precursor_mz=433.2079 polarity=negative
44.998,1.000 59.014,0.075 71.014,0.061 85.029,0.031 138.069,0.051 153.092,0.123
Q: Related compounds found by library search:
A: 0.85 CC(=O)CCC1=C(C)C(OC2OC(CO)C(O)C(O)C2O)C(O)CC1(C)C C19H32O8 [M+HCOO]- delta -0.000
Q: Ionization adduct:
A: [M+HCOO]-
Q: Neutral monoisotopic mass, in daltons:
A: 388.2097
Q: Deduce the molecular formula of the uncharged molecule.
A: C19H32O8
Q: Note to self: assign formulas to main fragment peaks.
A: 153.092 C9H13O2-; 138.069 C8H10O2-; 71.014 C3H3O2-; 59.014 C2H3O2-; 44.998 CHO2-
Q: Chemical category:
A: Fatty acyl glycosides
Q: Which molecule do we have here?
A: Dihydroroseoside
Q: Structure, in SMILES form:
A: CC(C=CC1(O)C(C)CC(=O)CC1(C)C)OC1OC(CO)C(O)C(O)C1O
Q: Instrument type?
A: Orbitrap ID-X
Q: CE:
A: 60% (normalized)
